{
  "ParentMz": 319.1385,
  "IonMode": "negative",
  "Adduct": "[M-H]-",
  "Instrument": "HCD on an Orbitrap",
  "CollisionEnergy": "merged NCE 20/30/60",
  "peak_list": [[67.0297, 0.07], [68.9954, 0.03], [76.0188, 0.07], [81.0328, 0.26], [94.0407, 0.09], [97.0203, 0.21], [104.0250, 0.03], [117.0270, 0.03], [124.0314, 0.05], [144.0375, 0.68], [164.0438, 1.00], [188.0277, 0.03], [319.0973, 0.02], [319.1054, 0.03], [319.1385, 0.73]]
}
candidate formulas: C13H19F3N4O2 (-0.7 ppm), C14H23F2N2O2P (-2.3 ppm), C18H24O3S (+3.6 ppm), C16H21FN4S (-4.1 ppm), C10H20N6O6 (+4.2 ppm); 17 CHNOPSFCl formulas within 5 ppm
formula: C13H19F3N4O2
fragments: 164.0438 C5H5F3N3-, 144.0375 C5H4F2N3-, 94.0407 C4H4N3-, 81.0328 C3H3N3-, 67.0297 C3H3N2-
smiles: CC1(C)CC(NC(=O)Nc2cnn(CC(F)(F)F)c2)CCO1
